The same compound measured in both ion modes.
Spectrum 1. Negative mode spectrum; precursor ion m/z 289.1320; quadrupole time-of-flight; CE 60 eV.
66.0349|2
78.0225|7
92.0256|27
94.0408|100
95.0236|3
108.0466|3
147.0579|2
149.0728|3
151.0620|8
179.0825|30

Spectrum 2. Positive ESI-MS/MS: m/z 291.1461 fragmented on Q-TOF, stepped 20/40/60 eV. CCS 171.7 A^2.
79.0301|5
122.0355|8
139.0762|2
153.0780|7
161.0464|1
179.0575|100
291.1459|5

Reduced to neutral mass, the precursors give 290.1393 from 289.1320 as [M-H]-, 290.1388 from 291.1461 as [M+H]+.
formula: C14H18N4O3
fragments: from the [M-H]- precursor, 151.0620 C6H7N4O-, 108.0466 C6H6NO-, 94.0408 C4H4N3-, 92.0256 C4H2N3-, 78.0225 C4H2N2-
smiles: C1(C2CC2)OCCC1C(=O)Nc1ccc(C(=O)NC)nn1
name: rac-6-[(2R,3S)-2-cyclopropyloxolane-3-amido]-N-methylpyridazine-3-carboxamide
